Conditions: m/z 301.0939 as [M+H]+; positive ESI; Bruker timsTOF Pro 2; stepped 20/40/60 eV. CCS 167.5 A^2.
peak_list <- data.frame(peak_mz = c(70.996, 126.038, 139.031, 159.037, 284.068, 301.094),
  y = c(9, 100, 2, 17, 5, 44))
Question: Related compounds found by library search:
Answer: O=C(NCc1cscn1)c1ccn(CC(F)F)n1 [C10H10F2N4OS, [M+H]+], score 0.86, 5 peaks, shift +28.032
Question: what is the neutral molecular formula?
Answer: C12H14F2N4OS
Question: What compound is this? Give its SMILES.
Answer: CCc1nc(CNC(=O)c2ccn(CC(F)F)n2)cs1
